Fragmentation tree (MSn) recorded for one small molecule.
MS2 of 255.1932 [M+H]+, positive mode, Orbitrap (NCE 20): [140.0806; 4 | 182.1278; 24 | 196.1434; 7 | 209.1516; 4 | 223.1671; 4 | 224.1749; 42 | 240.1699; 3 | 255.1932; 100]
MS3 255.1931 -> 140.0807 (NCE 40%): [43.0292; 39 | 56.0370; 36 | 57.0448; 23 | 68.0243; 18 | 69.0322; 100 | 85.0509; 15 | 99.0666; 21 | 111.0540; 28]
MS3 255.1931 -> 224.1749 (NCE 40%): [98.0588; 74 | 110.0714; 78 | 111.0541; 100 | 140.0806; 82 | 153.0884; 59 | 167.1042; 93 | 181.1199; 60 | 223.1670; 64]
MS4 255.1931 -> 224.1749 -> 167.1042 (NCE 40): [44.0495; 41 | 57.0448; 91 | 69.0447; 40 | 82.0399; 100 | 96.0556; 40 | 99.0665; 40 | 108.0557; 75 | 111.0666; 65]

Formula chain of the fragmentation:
C11H23N6O+ -(C7H15O)-> C4H8N6+
C11H23N6O+ -(CH3O)-> C10H20N6+ -(C4H9)-> C6H11N6+
1. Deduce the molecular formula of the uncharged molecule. C11H22N6O
2. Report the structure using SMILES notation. CCCNc1nc(NCCC)nc(N(C)OC)n1
